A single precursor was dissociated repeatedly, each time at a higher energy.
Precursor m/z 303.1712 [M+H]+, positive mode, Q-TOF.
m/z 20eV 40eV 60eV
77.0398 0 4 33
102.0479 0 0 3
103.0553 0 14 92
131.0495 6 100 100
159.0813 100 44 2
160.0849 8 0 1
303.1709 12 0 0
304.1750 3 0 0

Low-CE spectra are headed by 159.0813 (C11H11O+); high-CE spectra are headed by 131.0495 (C9H7O+).
Elemental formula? C17H22N2O3. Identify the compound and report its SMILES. O1CCN(C(=O)c2ccc(C3CCC3)cc2)CC1C(=O)NC. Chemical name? 4-(4-cyclobutylbenzoyl)-N-methylmorpholine-2-carboxamide.
